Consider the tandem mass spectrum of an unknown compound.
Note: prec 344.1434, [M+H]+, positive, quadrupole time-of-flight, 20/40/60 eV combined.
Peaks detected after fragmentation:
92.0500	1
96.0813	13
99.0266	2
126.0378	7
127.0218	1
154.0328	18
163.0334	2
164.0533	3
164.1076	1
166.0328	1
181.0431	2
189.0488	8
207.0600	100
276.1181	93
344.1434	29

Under [M+H]+, neutral M equals 344.1434 - 1.0073 = 343.1361 Da.
Accurate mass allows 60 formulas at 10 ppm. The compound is C18H21N3O2S (+2.0 ppm, 10 rings plus double bonds).
Annotated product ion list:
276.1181 C14H18N3OS+, loss of C4H4O
207.0600 C10H11N2OS+, loss of C8H11NO
189.0488 C10H9N2S+, loss of C8H13NO2
96.0813 C6H10N+, loss of C12H12N2O2S
Top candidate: 5,6-dimethyl-2-(1-{10-oxa-4-azatricyclo[5.2.1.0,2,6]dec-8-en-4-yl}ethyl)-3H,4H-thieno[2,3-d]pyrimidin-4-one, C18H21N3O2S, SMILES Cc1sc2nc(C(C)N3CC4C5C=CC(O5)C4C3)[nH]c(=O)c2c1C
